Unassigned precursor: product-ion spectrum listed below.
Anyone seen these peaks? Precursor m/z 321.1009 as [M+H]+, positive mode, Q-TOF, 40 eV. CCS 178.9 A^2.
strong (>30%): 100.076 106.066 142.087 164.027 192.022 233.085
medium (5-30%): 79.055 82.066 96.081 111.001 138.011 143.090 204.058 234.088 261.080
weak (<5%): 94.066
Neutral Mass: 320.0928
Formula: C16H17ClN2O3
Rdbe: 9
Groups: carboxylic acid, tertiary amine, benzene ring, pyrrolidine, aryl chloride
Smiles: O=C(O)CC1CCCN1Cc1cc(-c2ccc(Cl)cc2)no1
Name: 2-(1-{[3-(4-chlorophenyl)-1,2-oxazol-5-yl]methyl}pyrrolidin-2-yl)acetic acid
